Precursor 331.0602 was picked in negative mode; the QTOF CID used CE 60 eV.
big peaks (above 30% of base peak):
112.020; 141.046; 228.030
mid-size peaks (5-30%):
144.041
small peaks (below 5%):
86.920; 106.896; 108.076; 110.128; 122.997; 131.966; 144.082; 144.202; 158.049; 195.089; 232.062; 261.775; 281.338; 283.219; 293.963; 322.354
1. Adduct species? [M-H]-
2. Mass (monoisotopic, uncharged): 332.0652
3. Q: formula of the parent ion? C13H11ClF3N4O-
4. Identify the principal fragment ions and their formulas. 141.046 C9H5N2-, 112.020 C5H3FNO-
5. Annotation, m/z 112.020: C5H3FNO-
6. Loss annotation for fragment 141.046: C4H6ClF3N2O
7. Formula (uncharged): C13H12ClF3N4O
8. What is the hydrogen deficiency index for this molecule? 8
9. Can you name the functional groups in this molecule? amide; nitrile; pyridine; pyrrolidine; trifluoromethyl; aryl chloride
10. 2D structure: Cc1c(Cl)cnc(N2CC(C(N)=O)C(C(F)(F)F)C2)c1C#N
11. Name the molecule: (3S,4S)-1-(5-chloro-3-cyano-4-methylpyridin-2-yl)-4-(trifluoromethyl)pyrrolidine-3-carboxamide
